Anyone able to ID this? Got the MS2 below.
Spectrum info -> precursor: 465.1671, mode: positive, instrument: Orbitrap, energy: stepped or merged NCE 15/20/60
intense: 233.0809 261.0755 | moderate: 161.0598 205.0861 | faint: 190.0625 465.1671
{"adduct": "[M+H]+", "neutral_mass": "464.1584", "formula": "C25H24N2O7", "class": "Organic acids and derivatives / Carboxylic acids and derivatives", "smiles": "COc1cc2oc(=O)c(CC(=O)NC(Cc3c[nH]c4ccccc34)C(=O)O)c(C)c2cc1OC"}
